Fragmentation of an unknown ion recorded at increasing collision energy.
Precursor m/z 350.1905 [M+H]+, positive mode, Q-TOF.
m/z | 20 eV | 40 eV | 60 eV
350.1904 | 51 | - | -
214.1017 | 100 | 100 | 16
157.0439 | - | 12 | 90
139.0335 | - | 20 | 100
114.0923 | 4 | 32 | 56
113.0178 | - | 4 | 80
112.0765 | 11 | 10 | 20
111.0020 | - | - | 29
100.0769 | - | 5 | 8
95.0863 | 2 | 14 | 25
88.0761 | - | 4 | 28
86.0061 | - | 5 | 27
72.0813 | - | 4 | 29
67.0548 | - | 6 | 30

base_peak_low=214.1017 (C9H16N3OS+); base_peak_high=139.0335 (C6H7N2S+)
Fragments: 214.1017 C9H16N3OS+; 157.0439 C6H9N2OS+; 139.0335 C6H7N2S+; 114.0923 C6H12NO+; 113.0178 C4H5N2S+; 112.0765 C6H10NO+; 111.0020 C4H3N2S+; 95.0863 C7H11+
Formula: C18H27N3O2S
Smiles: CN1CCOC(CN(C(=O)CC(C2CC2)C2CC2)c2nccs2)C1
